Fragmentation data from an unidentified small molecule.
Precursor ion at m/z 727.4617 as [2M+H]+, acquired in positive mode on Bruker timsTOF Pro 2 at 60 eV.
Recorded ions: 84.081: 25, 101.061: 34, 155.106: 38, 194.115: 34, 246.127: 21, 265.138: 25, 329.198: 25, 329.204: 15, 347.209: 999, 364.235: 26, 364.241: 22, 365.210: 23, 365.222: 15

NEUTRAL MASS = 363.2270
PRECURSOR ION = C36H59N10O6+
FRAGMENTS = 347.209 C18H27N4O3+, 155.106 C9H15O2+, 101.061 C5H9O2+
DIAGNOSTIC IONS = 84.081 = tetrahydropyridinium (piperidine type)
FORMULA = C18H29N5O3
RDBE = 7
GROUPS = amide, piperidine, imidazole
SMILES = CCCC1CC(C(=O)N2CCC(n3cnc(C(N)=O)c3N)CC2)CCO1
